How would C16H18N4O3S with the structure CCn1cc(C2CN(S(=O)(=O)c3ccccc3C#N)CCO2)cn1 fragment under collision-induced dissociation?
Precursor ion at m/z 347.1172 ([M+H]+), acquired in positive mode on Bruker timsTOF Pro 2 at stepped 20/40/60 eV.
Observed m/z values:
WEAK (≤ 5 %): m/z 81.046 [C4H5N2+]; 97.040 [C4H5N2O+]; 107.061 [C6H7N2+]; 109.077 [C6H9N2+]; 120.056 [C6H6N3+]; 121.077 [C7H9N2+]; 122.072 [C6H8N3+]
MEDIUM (5–30 %): m/z 84.045 [C4H6NO+]; 95.061 [C5H7N2+]; 97.076 [C5H9N2+]; 102.034 [C7H4N+]; 123.092 [C7H11N2+]; 125.072 [C6H9N2O+]; 139.087 [C7H11N2O+]; 180.114 [C9H14N3O+]; 209.039 [C9H9N2O2S+]; 251.049 [C11H11N2O3S+]
STRONG (> 30 %): m/z 150.103 [C8H12N3+]; 181.122; 347.118 [C16H19N4O3S+]
CCS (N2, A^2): 176.8
